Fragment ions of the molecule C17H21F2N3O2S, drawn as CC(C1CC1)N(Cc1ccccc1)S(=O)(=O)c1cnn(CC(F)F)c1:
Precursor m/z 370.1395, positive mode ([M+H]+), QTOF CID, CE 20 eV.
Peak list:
370.140 100 = C17H22F2N3O2S+ / 302.078 75 = C12H14F2N3O2S+ / 91.054 34 = C7H7+ / 224.031 16 /
195.003 6 = C5H5F2N2O2S+ / 133.057 2 = C5H7F2N2+
Collision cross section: 178.4
